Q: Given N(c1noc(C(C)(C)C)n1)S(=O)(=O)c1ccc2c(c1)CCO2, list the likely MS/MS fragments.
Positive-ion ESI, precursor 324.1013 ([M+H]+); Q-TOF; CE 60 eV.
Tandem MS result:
Intense [> 30 %]: 91.055 [C7H7+] 119.050 [C8H7O+]
Moderate [5–30 %]: 135.046 106.066 107.050 [C7H7O+] 77.039 [C6H5+] 133.064 79.054 [C6H7+]
CCS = 176.5
